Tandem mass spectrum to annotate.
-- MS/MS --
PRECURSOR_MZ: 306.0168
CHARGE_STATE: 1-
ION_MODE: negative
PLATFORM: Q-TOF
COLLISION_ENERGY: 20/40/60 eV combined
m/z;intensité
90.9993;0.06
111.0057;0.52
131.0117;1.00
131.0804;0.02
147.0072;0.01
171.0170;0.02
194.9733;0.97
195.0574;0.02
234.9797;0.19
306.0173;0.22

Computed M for [M-H]-: 306.0168 + 1.0073 = 307.0241
formula_candidates=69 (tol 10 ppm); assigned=C10H8F3N3O3S; error=+0.7 ppm; rdbe=7
Given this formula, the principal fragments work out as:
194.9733 C6H2F3O2S-, loss of C4H5N3O
131.0117 C6H2F3-, loss of C4H5N3O3S
111.0057 C6HF2-, loss of C4H6FN3O3S
90.9993 C6F-, loss of C4H7F2N3O3S
Q: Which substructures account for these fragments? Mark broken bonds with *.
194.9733 *S(=O)(=O)c1cc(F)c(F)c(F)c1
131.0117 *c1cc(F)c(F)c(F)c1
What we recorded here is N-(5-ethyl-1,2,4-oxadiazol-3-yl)-3,4,5-trifluorobenzene-1-sulfonamide, with formula C10H8F3N3O3S and SMILES c1(NS(=O)(=O)c2cc(F)c(F)c(F)c2)noc(CC)n1.
